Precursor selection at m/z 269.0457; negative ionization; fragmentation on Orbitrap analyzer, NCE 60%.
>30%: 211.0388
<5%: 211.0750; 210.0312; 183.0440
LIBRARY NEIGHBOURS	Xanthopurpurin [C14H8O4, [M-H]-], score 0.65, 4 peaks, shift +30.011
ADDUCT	[M-H]-
NEUTRAL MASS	270.0528
FORMULA	C15H10O5
SMILES	O=C(O)COc1ccc2c(=O)c3ccccc3oc2c1
